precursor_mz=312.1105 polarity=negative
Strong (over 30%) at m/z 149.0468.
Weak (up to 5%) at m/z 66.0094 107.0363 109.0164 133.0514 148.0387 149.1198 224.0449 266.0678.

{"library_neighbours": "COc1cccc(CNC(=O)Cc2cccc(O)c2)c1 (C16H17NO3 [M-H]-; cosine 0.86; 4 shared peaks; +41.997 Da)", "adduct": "[M-H]-", "neutral_mass": "313.1175", "candidate_formulas": "C15H15N5O3 (+0.9 ppm), C9H16N9O2P (+4.2 ppm), C13H12FN9 (-7.0 ppm), C10H21FN3O5P (-8.0 ppm); 35 CHNOPSFCl formulas within 10 ppm", "formula": "C15H15N5O3", "fragments": "266.0678 C13H8N5O2-; 149.0468 C6H5N4O-; 148.0387 C8H6NO2-; 107.0363 C4H3N4-", "groups": "carbamate, benzene ring, pyrimidine", "smiles": "CCOC(=O)Nc1ccc(Oc2cc(C)nc3ncnn23)cc1", "instrument": "Bruker timsTOF Pro 2", "collision_energy": "40 eV", "ccs": "181.2"}
